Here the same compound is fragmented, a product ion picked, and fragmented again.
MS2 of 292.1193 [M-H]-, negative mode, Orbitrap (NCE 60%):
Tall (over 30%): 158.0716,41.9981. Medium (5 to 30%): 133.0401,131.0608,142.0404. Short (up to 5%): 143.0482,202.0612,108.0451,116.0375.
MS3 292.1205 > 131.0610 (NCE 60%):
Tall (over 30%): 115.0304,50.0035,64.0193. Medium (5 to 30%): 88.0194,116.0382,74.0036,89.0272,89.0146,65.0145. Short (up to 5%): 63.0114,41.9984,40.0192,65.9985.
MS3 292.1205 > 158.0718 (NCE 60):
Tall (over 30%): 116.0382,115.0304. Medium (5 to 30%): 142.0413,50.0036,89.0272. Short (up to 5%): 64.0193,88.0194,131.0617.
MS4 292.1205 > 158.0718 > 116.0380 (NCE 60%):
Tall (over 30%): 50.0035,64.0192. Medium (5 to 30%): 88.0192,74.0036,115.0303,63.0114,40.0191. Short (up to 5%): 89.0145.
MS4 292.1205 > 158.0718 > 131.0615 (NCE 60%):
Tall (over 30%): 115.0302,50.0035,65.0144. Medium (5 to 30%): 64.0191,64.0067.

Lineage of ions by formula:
C16H14N5O- -(C7H6N2O)-> C9H8N3- -(C2H4N)-> C7H4N2-
C16H14N5O- -(C7H6N2O)-> C9H8N3- -(CHN)-> C8H7N2-
- Empirical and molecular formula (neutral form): C16H15N5O
- Structure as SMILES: c1c(NC(=O)c2cncc(-c3cnn(C)c3)c2)ccnc1C
